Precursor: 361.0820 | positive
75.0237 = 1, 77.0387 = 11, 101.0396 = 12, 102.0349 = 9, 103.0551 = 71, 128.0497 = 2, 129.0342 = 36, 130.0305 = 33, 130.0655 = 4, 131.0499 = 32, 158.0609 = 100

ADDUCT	[M+H]+
CANDIDATE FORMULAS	C18H14F2N2O2S (+0.9 ppm), C13H22Cl2O7 (+1.3 ppm), C13H23ClFO4PS (+5.6 ppm), C10H22Cl2N6S2 (+6.3 ppm); 143 CHNOPSFCl formulas within 10 ppm
FORMULA	C18H14F2N2O2S
PRECURSOR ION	C18H15F2N2O2S+
FRAGMENTS	130.0655 C9H8N+; 77.0387 C6H5+
DIAGNOSTIC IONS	77.0387 = phenyl
SMILES	C=C1c2ccccc2C(=O)N1CC(=O)Nc1ccc(SC(F)F)cc1
NAME	N-{4-[(difluoromethyl)sulfanyl]phenyl}-2-(1-methylidene-3-oxo-2,3-dihydro-1H-isoindol-2-yl)acetamide
INSTRUMENT	Bruker timsTOF Pro 2
COLLISION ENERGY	60 eV
CCS	178.5
